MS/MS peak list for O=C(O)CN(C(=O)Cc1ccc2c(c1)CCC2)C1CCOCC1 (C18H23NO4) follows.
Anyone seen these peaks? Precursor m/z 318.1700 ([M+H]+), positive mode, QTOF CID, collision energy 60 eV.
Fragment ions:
mz,intensity,formula
77.038,3,C6H5+
79.055,6,
90.034,4,C6H4N+
91.055,50,C7H7+
103.055,7,C8H7+
104.050,3,C7H6N+
105.070,5,C8H9+
111.025,6,C9H3+
115.054,19,C9H7+
116.062,27,C9H8+
124.055,3,
129.069,14,C10H9+
131.086,100,C10H11+
138.035,14,
139.019,5,
152.051,6,C11H6N+
180.045,23,C12H6NO+
Collision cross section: 179.2
